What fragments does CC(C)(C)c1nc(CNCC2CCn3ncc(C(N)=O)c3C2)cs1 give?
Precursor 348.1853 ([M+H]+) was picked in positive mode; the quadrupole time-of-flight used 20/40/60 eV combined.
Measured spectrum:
70.9952 13
98.0061 55 C4H4NS+
154.0689 85 C8H12NS+
161.0713 12 C9H9N2O+
274.1372 9 C15H20N3S+
305.1792 14 C16H25N4S+
331.1596 69 C17H23N4OS+
348.1862 100 C17H26N5OS+
Collision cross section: 184.2
